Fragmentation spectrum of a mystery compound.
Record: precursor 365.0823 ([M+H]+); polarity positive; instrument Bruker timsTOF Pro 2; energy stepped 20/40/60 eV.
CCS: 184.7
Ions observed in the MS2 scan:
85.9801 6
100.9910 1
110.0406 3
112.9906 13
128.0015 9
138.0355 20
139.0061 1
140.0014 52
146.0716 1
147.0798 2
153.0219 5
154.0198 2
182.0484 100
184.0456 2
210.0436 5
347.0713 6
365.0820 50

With [M+H]+ as the ion type, we get M = 365.0823 - 1.0073 = 364.0750.
formula_candidates=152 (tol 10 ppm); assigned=C16H14ClFN4O3; error=+3.2 ppm; rdbe=11
Fragments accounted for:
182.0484 C8H9ClN3+, loss of C8H6FNO3
140.0014 C5H3ClN3+, loss of C11H12FNO3
138.0355 C7H5FNO+, loss of C9H10ClN3O2
128.0015 C4H3ClN3+, loss of C12H12FNO3
112.9906 C4H2ClN2+, loss of C12H13FN2O3
Conclusion: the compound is O=C(O)c1ccc(F)c(NC(=O)c2nc(N3CCCC3)ncc2Cl)c1, formula C16H14ClFN4O3.
